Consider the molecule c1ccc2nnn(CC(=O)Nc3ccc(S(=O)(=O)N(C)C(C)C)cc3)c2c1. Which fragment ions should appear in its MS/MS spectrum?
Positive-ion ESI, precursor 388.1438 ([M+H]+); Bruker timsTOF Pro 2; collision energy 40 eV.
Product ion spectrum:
261.070: 0.135
241.102: 0.263
227.048: 0.139
223.087: 0.395
211.087: 0.216
199.054: 0.514
196.076: 0.214
195.092: 0.536
194.085: 0.194
168.081: 0.345
133.053: 1.000
132.045: 0.355
121.053: 0.262
120.046: 0.290
105.058: 0.313
104.050: 0.292
CCS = 182.3
